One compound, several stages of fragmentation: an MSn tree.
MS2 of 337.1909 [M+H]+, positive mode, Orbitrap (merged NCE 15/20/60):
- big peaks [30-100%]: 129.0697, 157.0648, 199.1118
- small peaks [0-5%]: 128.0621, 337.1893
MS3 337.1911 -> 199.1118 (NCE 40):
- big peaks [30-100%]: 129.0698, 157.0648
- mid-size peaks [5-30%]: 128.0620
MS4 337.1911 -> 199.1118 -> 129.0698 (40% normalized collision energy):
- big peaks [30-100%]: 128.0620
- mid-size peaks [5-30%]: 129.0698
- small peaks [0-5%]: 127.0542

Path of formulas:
C21H25N2O2+ -(C7H10N2O)-> C14H15O+ -(C4H6O)-> C10H9+
Question: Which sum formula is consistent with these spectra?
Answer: C21H24N2O2
Question: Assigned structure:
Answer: CC(C)Oc1ccc2ccccc2c1CNCCOc1ccccn1
